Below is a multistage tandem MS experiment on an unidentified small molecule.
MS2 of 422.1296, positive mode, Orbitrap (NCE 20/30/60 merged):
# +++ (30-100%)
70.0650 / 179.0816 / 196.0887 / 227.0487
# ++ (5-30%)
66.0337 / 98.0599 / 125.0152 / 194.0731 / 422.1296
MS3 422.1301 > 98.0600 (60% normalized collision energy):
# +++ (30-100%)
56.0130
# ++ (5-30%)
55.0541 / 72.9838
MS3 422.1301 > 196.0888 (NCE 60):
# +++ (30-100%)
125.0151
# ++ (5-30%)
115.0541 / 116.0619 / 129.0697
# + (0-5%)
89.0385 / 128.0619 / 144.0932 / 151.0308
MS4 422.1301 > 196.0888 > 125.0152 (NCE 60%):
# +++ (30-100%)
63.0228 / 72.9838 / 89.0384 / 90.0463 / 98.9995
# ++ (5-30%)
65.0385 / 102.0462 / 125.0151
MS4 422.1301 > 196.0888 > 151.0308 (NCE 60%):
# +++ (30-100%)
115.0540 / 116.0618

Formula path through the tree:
C20H25ClN3O3S+ -(C15H17ClN2O2S)-> C5H8NO+
C20H25ClN3O3S+ -(C9H10N2O3S)-> C11H15ClN+ -(C4H9N)-> C7H6Cl+
C20H25ClN3O3S+ -(C9H10N2O3S)-> C11H15ClN+ -(C2H7N)-> C9H8Cl+
Q: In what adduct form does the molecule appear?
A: [M+H]+
Q: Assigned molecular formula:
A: C20H24ClN3O3S
Q: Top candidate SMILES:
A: O=C(c1cc(S(=O)(=O)N2CCCC2Cc2ccccc2Cl)c[nH]1)N1CCCC1
